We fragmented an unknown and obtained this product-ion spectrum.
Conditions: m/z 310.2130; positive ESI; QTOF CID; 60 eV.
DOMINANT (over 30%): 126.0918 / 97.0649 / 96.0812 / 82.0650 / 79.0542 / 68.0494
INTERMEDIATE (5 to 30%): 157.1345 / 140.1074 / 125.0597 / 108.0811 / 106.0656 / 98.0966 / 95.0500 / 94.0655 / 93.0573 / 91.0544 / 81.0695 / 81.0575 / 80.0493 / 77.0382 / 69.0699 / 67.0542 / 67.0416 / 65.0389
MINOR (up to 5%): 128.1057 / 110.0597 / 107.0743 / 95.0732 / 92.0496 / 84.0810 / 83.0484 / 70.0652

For [M+H]+ the neutral molecule weighs 310.2130 - 1.0073 = 309.2057.
Candidates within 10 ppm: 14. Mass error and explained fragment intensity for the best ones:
C9H27N9OS -0.7 ppm, 68%
C16H27N3O3 +1.6 ppm, 99%
C10H28N7O2P +4.9 ppm, 70%
C14H24FN7 -6.5 ppm, 89%
C9H24FN9O2 +6.5 ppm, 69%
Note: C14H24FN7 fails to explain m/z 125.0597, but C16H27N3O3 accounts for it as C7H9O2+.
Of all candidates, C16H27N3O3 explains the product ions best (+1.6 ppm, RDBE 5).
Interpreting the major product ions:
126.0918 C7H12NO+, loss of C9H16N2O2
108.0811 C7H10N+, loss of C9H18N2O3
97.0649 C6H9O+, loss of C10H19N3O2
96.0812 C6H10N+, loss of C10H18N2O3
94.0655 C6H8N+, loss of C10H20N2O3
82.0650 C5H8N+, loss of C11H20N2O3
79.0542 C6H7+, loss of C10H21N3O3
68.0494 C4H6N+, loss of C12H22N2O3
67.0542 C5H7+, loss of C11H21N3O3
Hence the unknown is O=C(N1CCC2(CC1)CNCCO2)C12CNCC1CCOC2, corresponding to C16H27N3O3.
